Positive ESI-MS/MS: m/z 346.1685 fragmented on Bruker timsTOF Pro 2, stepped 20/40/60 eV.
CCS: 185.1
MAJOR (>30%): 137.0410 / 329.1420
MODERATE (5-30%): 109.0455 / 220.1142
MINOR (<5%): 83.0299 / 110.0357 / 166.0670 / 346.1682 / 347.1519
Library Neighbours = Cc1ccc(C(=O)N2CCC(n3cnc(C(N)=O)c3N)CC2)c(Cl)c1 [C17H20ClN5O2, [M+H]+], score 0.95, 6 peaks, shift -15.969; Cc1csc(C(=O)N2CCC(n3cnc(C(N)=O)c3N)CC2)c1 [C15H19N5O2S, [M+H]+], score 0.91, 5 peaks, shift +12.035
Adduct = [M+H]+
Neutral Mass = 345.1601
Formula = C17H20FN5O2
Fragments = 329.1420 C17H18FN4O2+, 220.1142 C13H15FNO+, 137.0410 C8H6FO+, 109.0455 C7H6F+
Name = 5-amino-1-[1-(2-fluoro-3-methylbenzoyl)piperidin-4-yl]-1H-imidazole-4-carboxamide
Smiles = Cc1cccc(C(=O)N2CCC(n3cnc(C(N)=O)c3N)CC2)c1F
